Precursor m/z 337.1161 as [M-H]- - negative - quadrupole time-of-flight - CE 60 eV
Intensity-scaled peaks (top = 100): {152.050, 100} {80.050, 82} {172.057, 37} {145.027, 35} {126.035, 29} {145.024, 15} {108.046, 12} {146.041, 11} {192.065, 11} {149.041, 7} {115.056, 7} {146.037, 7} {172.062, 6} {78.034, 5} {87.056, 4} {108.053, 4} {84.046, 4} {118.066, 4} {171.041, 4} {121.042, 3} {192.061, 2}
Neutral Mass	338.1242
Candidate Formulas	C20H16F2N2O (+0.9 ppm), C17H17F3N2O2 (-2.5 ppm), C16H22ClF3O2 (-7.9 ppm), C12H17F3N4O4 (+9.4 ppm); 69 CHNOPSFCl formulas within 10 ppm
Formula	C17H17F3N2O2
Fragments	145.027 C7H4F3-, 115.056 C9H7-, 80.050 C5H6N-
Groups	amide; alcohol; benzene ring; pyrrolidine; trifluoromethyl
Smiles	Cc1[nH]ccc1C(=O)N1CC(O)CC1c1cccc(C(F)(F)F)c1
